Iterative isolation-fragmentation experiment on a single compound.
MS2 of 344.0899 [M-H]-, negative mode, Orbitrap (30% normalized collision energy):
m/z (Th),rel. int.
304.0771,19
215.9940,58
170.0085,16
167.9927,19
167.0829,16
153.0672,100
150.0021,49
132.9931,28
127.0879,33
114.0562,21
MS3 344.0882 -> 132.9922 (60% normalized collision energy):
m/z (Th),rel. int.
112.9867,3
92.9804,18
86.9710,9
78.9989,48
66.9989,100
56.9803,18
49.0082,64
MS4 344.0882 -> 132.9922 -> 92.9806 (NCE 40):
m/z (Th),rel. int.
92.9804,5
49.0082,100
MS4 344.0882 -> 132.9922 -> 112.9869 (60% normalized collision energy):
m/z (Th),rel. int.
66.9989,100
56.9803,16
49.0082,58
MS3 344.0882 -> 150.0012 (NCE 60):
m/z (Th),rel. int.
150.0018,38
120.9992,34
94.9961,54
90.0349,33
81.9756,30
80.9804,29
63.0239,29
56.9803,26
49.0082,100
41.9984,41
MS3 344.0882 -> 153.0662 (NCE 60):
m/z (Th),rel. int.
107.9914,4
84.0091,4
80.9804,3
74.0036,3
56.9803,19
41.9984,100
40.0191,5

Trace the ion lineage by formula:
C14H16F2N3O3S- -(C9H13N3O3)-> C5H3F2S- -(F2H2)-> C5HS-
C14H16F2N3O3S- -(C9H13N3O3)-> C5H3F2S- -(FH)-> C5H2FS-
C14H16F2N3O3S- -(C7H7F2NOS)-> C7H9N2O2-
Formula	C14H17F2N3O3S
Smiles	O=C(NC)C1CCCN1C(=O)CNC(=O)c1ccsc1C(F)F
